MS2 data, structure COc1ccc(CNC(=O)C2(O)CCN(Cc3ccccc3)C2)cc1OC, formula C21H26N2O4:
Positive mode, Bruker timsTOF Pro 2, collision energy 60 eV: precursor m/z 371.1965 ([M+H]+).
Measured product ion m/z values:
79.055 8 C6H7+
90.047 8 C7H6+
91.055 73 C7H7+
106.041 7 C7H6O+
107.049 59 C7H7O+
108.057 18 C7H8O+
135.045 17 C8H7O2+
151.076 100 C9H11O2+
